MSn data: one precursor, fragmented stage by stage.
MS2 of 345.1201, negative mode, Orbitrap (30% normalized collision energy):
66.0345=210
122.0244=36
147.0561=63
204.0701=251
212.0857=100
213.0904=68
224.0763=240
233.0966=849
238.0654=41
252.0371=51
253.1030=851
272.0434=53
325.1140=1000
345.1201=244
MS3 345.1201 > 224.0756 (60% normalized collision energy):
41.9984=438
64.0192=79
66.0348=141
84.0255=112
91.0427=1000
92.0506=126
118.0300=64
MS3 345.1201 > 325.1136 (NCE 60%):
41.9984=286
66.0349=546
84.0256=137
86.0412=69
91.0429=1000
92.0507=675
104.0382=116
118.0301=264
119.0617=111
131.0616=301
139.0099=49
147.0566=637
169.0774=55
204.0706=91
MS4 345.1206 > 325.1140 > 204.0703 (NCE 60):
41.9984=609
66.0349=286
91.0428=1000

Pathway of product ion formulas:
C14H19F2N4O2S- -(FH)-> C14H18FN4O2S- -(C3H9N2OS)-> C11H9FN2O-
Adduct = [M-H]-
Formula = C14H20F2N4O2S
Smiles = CN=S(=O)(c1ccc(NC(=O)N2CCC(F)(F)C2)cc1)N(C)C
